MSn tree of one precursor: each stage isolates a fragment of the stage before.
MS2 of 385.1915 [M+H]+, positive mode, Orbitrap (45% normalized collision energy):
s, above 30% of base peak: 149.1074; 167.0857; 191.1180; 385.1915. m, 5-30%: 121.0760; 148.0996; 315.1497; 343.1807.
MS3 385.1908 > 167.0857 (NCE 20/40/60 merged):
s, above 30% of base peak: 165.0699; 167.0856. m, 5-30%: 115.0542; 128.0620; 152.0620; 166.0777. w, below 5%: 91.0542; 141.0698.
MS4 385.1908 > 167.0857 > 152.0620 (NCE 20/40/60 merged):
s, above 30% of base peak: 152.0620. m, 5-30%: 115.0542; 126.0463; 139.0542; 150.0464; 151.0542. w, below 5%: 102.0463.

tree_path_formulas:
C25H25N2O2+ -(C12H14N2O2)-> C13H11+ -(CH3)-> C12H8+
{"formula": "C25H24N2O2", "smiles": "CC(=O)N1CCCc2cc(NC(=O)Cc3ccc(-c4ccccc4)cc3)ccc21"}
